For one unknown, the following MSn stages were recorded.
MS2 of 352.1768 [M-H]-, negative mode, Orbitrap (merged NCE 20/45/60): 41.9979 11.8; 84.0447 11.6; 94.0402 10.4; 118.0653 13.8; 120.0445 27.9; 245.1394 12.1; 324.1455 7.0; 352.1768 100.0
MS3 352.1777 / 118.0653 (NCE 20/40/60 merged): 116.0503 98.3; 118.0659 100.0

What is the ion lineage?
C19H22N5O2-, minus C11H14N4O2 gives C8H8N-
Formula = C19H23N5O2
Smiles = O=C(NC1CCCN(c2cccnn2)C1)C1CCOC1c1cccnc1
